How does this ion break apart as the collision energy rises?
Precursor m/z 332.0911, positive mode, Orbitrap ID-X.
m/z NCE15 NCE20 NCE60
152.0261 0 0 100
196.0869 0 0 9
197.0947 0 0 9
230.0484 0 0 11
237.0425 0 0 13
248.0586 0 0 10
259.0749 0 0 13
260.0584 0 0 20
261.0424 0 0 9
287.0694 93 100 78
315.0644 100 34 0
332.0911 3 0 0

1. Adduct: [M+H]+
2. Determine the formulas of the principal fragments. 315.0644 C15H12ClN4O2+; 287.0694 C14H12ClN4O+; 259.0749 C13H12ClN4+
3. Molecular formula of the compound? C15H14ClN5O2
4. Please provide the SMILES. Cc1nn(CC(N)=O)c(=O)c2nn(-c3ccccc3Cl)c(C)c12
